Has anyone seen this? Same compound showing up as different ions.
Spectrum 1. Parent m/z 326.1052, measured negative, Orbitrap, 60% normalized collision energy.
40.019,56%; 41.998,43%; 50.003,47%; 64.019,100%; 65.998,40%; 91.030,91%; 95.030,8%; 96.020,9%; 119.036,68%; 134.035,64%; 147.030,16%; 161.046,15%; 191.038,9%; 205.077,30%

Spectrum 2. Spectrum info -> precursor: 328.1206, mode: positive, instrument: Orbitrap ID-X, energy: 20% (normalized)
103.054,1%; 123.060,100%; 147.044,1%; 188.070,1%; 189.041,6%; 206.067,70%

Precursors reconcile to 327.1125 from 326.1052 as [M-H]-, 327.1133 from 328.1206 as [M+H]+.
{"formula": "C16H14FN5O2", "fragments": "from the [M+H]+ precursor, 206.067 C8H8N5O2+, 189.041 C8H5N4O2+, 123.060 C8H8F+", "smiles": "c1cncc(-c2nnc(CC(=O)NC(C)c3ccc(F)cc3)o2)n1", "name": "N-[1-(4-FLUOROPHENYL)ETHYL]-2-[5-(PYRAZIN-2-YL)-1,3,4-OXADIAZOL-2-YL]ACETAMIDE"}
